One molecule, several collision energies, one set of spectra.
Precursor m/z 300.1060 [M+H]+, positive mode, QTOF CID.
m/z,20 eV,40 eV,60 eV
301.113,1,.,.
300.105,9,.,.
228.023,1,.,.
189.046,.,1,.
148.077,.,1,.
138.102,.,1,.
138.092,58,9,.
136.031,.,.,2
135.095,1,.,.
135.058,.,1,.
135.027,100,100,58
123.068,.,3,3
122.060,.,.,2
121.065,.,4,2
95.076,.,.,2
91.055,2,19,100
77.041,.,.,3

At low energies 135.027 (C8H7S+) dominates the spectrum; 91.055 (C7H7+) does so at high energies.
Annotate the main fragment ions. 138.092 C8H12NO+, 135.027 C8H7S+, 91.055 C7H7+
What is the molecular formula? C17H17NO2S
Connectivity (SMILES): Cc1ccc(NC(=O)C2CSc3ccccc32)c(C)c1O
